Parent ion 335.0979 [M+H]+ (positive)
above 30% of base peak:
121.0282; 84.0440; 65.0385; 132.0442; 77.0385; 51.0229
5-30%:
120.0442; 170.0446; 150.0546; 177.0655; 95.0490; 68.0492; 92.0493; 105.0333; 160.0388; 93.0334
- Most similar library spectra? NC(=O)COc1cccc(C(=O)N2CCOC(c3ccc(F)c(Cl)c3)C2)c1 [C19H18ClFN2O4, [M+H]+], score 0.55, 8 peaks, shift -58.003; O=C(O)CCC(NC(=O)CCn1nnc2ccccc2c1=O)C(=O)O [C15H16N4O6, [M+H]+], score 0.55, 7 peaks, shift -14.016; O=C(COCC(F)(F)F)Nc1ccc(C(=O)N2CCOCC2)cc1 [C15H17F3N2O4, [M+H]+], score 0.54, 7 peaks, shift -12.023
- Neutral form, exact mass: 334.0913
- What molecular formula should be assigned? C14H14N4O6
- Proposed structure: O=C(O)C(CCC(=O)O)NC(=O)Cn1nnc2ccccc2c1=O
- Instrument: Orbitrap ID-X, MSn scans merged into one pseudo-MS2
- CE: merged NCE 20/30/40/60
